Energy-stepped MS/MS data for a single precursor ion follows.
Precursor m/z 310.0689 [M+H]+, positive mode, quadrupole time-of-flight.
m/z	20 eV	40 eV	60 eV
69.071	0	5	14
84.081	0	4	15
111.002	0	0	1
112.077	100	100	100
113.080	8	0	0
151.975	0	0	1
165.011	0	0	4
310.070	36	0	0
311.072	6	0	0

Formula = C13H15N3O2S2
Smiles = N1CCC(CCSc2nc3ccsc3c(=O)n2C)C1=O
